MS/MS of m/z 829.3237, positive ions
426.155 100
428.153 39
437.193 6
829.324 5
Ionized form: [2M+Na]+
Top-ranked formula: C21H26ClN3O3
Give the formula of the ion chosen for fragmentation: C42H52Cl2N6NaO6+
Which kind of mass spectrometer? Bruker timsTOF Pro 2
Which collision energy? 20 eV
Collision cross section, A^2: 278.1
